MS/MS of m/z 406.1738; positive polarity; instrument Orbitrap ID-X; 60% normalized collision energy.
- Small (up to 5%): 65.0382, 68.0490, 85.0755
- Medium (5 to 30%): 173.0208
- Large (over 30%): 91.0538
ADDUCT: [M+H]+
FORMULA: C21H22F3N3O2
FRAGMENTS: 173.0208 C8H4F3O+, 91.0538 C7H7+
GROUPS: amide; tertiary amine; benzene ring; pyrrolidine; trifluoromethyl
SMILES: O=C(CNC(=O)c1cccc(C(F)(F)F)c1)NC1CCN(Cc2ccccc2)C1
